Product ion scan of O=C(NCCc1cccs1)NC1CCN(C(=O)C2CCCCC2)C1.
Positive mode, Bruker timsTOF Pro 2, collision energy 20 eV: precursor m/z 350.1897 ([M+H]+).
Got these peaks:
350.1900 1.000 C18H28N3O2S+
240.1169 0.361 C11H18N3OS+
223.1445 0.185 C12H19N2O2+
197.1652 0.956 C11H21N2O+
180.1380 0.020 C11H18NO+
128.0531 0.028 C6H10NS+
111.0269 0.023 C6H7S+
87.0921 0.172 C4H11N2+
83.0860 0.027 C6H11+
Ion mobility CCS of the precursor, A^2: 184.1
